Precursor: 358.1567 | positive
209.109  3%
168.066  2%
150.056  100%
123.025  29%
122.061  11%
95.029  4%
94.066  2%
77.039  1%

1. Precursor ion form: [M+H]+
2. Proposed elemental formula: C19H20FN3O3
3. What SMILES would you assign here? CCc1c[nH]c(=O)c(C(=O)N2CCN(C(=O)c3ccc(F)cc3)CC2)c1
4. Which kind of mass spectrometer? Bruker timsTOF Pro 2
5. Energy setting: 40 eV
6. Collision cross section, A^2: 183.2
